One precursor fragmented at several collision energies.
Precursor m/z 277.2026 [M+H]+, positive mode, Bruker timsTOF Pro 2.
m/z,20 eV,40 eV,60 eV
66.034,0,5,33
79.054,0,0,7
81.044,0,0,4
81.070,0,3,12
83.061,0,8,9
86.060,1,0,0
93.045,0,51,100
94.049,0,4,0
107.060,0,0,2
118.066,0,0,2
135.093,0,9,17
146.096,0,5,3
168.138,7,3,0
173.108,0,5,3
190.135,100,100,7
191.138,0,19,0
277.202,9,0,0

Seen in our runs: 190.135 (C11H16N3+) tops the low-energy scan, 93.045 (C5H5N2+) tops the high-energy scan.
{"fragments": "190.135 C11H16N3+; 135.093 C8H11N2+; 93.045 C5H5N2+; 81.070 C6H9+; 66.034 C4H4N+", "formula": "C15H24N4O", "name": "N-propyl-1-{[(pyrimidin-5-yl)methyl]amino}cyclohexane-1-carboxamide", "smiles": "CCCNC(=O)C1(NCc2cncnc2)CCCCC1"}
